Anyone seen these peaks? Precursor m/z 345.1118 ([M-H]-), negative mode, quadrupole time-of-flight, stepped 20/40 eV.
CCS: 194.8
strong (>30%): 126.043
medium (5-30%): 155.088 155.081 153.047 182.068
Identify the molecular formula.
C17H19ClN4O2
Formula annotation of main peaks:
155.081 C7H11N2O2-
Functional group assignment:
amide, benzene ring, pyrimidine, aryl chloride
Structure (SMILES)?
CCNC(=O)CN(CC)C(=O)c1ccnc(-c2ccc(Cl)cc2)n1
